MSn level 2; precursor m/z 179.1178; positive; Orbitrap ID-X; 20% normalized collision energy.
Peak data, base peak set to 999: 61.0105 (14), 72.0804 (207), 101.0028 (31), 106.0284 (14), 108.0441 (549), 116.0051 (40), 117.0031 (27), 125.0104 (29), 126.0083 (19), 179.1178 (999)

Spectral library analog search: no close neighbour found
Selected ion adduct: [M+H]+
What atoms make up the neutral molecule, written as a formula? C10H14N2O
To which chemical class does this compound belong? Organoheterocyclic compounds > Pyridines and derivatives > Pyridinecarboxylic acids and derivatives
Structural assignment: CCN(CC)C(=O)c1cccnc1
Assigned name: Nikethamide
